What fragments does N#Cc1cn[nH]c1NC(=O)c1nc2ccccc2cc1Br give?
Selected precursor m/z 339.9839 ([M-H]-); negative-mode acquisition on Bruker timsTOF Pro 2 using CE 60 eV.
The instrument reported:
78.919 = 13 "Br-"
90.010 = 43 "C4N3-"
133.016 = 100 "C5HN4O-"
